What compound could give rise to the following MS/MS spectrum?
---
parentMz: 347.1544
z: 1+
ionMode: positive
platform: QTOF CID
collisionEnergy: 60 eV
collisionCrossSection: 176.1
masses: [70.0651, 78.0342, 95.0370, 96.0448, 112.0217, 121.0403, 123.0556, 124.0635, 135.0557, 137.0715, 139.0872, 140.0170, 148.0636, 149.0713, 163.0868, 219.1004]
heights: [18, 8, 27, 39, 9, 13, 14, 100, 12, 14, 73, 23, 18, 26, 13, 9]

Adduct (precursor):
[M+H]+
Formula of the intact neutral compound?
C17H22N4O2S
Proposed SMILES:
Cc1cscc1NC(=O)N1CCC(Oc2cccnc2N(C)C)C1
